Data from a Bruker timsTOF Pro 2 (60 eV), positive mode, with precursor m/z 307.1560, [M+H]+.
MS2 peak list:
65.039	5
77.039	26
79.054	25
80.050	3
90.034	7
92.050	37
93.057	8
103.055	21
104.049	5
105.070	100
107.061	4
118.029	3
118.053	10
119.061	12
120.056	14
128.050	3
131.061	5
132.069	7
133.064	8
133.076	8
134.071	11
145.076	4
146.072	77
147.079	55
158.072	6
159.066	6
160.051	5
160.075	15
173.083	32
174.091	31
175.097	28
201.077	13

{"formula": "C18H18N4O", "fragments": "175.097 C9H11N4+; 173.083 C9H9N4+; 146.072 C8H8N3+; 105.070 C8H9+; 103.055 C8H7+; 92.050 C6H6N+; 79.054 C6H7+; 77.039 C6H5+", "smiles": "Cc1ccccc1CC(=O)Nc1cccc(-c2nncn2C)c1", "name": "N-[3-(4-methyl-4H-1,2,4-triazol-3-yl)phenyl]-2-(2-methylphenyl)acetamide"}
